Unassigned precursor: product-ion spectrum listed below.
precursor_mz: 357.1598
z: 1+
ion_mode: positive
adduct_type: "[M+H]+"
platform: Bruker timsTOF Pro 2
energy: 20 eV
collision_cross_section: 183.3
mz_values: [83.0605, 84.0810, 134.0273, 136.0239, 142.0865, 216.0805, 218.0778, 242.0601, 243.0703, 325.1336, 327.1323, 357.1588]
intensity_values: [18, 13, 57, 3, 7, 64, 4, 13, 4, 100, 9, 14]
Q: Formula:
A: C15H24N4O4S
Q: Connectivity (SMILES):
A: COC1(CNC(=O)N2CCS(=O)(=O)CC2c2cnn(C)c2)CCC1
Q: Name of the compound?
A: N-[(1-methoxycyclobutyl)methyl]-3-(1-methyl-1H-pyrazol-4-yl)-1,1-dioxo-1lambda6-thiomorpholine-4-carboxamide
